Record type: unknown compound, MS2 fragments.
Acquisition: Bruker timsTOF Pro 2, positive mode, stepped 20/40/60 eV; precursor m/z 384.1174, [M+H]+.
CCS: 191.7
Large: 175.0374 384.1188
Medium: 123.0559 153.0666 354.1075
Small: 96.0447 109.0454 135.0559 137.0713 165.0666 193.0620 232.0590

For [M+H]+ the neutral molecule weighs 384.1174 - 1.0073 = 383.1101.
Elemental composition C17H16F3N3O4 (+2.2 ppm, RDBE 10), picked from 134 formulas within 10 ppm.
Fragment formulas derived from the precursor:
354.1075 C16H15F3N3O3+, loss of formaldehyde (CH2O)
175.0374 C8H6F3O+, loss of C9H11N3O3
Rough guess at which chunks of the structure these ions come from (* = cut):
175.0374 *Cc1ccc(OC(F)(F)F)cc1
Answer: C17H16F3N3O4, O=C(Cn1cnc2c(c1=O)COCC2)NCc1ccc(OC(F)(F)F)cc1
